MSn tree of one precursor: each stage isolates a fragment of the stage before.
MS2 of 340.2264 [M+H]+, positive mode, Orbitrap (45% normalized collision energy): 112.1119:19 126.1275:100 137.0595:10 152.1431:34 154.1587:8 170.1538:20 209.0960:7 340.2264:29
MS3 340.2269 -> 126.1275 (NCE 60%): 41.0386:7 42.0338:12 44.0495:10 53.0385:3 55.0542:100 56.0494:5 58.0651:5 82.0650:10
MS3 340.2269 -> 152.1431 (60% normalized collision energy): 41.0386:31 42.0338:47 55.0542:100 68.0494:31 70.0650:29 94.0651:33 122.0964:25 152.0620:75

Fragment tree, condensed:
C22H30NO2+ -(C14H14O2)-> C8H16N+
C22H30NO2+ -(C12H12O2)-> C10H18N+
{"formula": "C22H29NO2", "smiles": "CC1CC(C)CN(CC(O)COc2ccc(-c3ccccc3)cc2)C1"}
